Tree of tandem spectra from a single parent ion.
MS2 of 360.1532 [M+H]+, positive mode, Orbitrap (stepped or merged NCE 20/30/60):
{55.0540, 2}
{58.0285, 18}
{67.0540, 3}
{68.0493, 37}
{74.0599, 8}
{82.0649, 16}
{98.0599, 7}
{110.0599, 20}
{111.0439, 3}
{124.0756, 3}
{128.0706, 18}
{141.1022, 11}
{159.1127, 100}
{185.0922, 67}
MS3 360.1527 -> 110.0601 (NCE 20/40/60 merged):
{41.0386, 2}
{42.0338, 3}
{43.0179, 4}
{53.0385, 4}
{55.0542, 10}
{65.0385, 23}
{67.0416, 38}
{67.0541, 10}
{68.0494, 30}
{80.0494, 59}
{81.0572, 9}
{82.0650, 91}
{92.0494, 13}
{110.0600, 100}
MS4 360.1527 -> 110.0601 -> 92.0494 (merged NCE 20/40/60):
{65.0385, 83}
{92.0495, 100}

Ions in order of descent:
C16H21F3N3O3+ -(C10H13F3N2O2)-> C6H8NO+ -(H2O)-> C6H6N+
1. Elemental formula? C16H20F3N3O3
2. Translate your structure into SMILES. CNC(=O)CC1CN(C(=O)NCc2cccc(C(F)(F)F)c2)CC1O
